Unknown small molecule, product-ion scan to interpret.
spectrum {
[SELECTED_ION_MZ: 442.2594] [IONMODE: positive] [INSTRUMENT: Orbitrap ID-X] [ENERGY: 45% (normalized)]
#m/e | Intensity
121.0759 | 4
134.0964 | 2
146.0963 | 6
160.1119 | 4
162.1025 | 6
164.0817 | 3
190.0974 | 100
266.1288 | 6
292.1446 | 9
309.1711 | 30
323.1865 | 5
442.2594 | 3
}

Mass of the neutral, [M+H]+ basis: 442.2594 - 1.0073 = 441.2521 Da
Considering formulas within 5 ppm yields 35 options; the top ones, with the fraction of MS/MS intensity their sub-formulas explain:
C19H35N7O3S -0.2 ppm, 71%
C27H31N5O -1.7 ppm, 100%
C21H36ClN5O3 +3.3 ppm, 71%
C20H36N5O4P +3.7 ppm, 71%
C24H32FN5O2 -4.3 ppm, 100%
Tie-break: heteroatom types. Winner C27H31N5O (-1.7 ppm, RDBE 15); runner-up C24H32FN5O2 needs more element kinds.
Key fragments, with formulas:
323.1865 C19H23N4O+, loss of C8H9N
309.1711 C18H21N4O+, loss of C9H11N
292.1446 C18H18N3O+, loss of C9H14N2
266.1288 C16H16N3O+, loss of C11H16N2
190.0974 C10H12N3O+, loss of C17H20N2
162.1025 C9H12N3+, loss of C18H20N2O
146.0963 C10H12N+, loss of C17H20N4O
Give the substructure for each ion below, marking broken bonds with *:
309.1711 *CCNC(=O)c1ccnc(N2CCNC(c3ccccc3)C2)c1
266.1288 *C(=O)c1ccnc(N2CCNC(c3ccccc3)C2)c1
190.0974 *C(=O)c1ccnc(N2CCNC(*)C2)c1
162.1025 *c1ccnc(N2CCNC(*)C2)c1
Record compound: 2-(3-PHENYLPIPERAZIN-1-YL)-N-[2-(1,2,3,4-TETRAHYDROISOQUINOLIN-2-YL)ETHYL]PYRIDINE-4-CARBOXAMIDE [C27H31N5O] c1ccc2c(c1)CN(CCNC(=O)c1ccnc(N3CCNC(c4ccccc4)C3)c1)CC2
